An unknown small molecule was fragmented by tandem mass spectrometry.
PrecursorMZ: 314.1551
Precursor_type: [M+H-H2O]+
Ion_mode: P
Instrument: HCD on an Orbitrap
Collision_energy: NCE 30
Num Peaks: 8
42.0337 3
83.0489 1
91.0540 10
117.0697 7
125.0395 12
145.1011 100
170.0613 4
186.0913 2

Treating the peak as [M+H-H2O]+ leaves a neutral of 314.1551 + 17.0033 = 331.1584 Da.
Taking C19H22FNO3 from the 20 candidates at 5 ppm (0.0 ppm error, RDBE 9).
Which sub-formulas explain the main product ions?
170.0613 C8H9FNO2+, loss of C11H12
145.1011 C11H13+, loss of C8H8FNO2
125.0395 C7H6FO+, loss of C12H15NO
117.0697 C9H9+, loss of C10H12FNO2
91.0540 C7H7+, loss of C12H14FNO2; benzyl/tropylium
The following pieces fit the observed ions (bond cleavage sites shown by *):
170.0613 *NC(=O)COc1ccc(F)cc1
145.1011 *CC(*)(C)CCc1ccccc1
125.0395 *COc1ccc(F)cc1
91.0540 *Cc1ccccc1
Identified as CC(O)(CCc1ccccc1)CNC(=O)COc1ccc(F)cc1 (molecular formula C19H22FNO3).
Isomeric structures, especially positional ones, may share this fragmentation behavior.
